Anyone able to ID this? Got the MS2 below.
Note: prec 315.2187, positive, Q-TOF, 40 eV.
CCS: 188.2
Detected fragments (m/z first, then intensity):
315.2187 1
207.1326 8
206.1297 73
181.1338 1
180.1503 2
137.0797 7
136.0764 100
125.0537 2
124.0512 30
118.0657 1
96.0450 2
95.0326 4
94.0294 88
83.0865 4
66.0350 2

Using [M+H]+, the arithmetic 315.2187 - 1.0073 gives 314.2114 Da for M.
Only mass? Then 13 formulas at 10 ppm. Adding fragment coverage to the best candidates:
C15H27FN4O2 -1.2 ppm, 93%
C10H28ClFN8 +1.5 ppm, 91%
C18H26N4O +2.4 ppm, 94%
C16H31N2O2P -2.8 ppm, 93%
Assigned: C18H26N4O; ppm error +2.4; rings + double bonds 8.
Fragments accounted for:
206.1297 C11H16N3O+, loss of C7H11N
136.0764 C8H10NO+, loss of C10H17N3
124.0512 C5H6N3O+, loss of C13H21N
94.0294 C5H4NO+, loss of C13H23N3
83.0865 C6H11+, loss of C12H16N4O
Explained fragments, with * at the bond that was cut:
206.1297 *C(=O)Nc1cc(C2CCCCC2)nn1C
136.0764 *C(=O)c1cccn1C(C)C
124.0512 *C(=O)Nc1cc(*)nn1C
94.0294 *C(=O)c1cccn1*
Hence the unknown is CC(C)n1cccc1C(=O)Nc1cc(C2CCCCC2)nn1C, corresponding to C18H26N4O.
